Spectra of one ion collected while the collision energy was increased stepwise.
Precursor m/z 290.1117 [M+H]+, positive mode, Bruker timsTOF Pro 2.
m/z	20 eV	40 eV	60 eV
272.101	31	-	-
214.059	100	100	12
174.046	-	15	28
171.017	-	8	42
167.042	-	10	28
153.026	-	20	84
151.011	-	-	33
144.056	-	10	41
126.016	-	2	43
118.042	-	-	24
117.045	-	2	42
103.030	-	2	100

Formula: C12H14F3N3O2
Smiles: COCC(O)CN(C)c1nc(C(F)(F)F)ccc1C#N
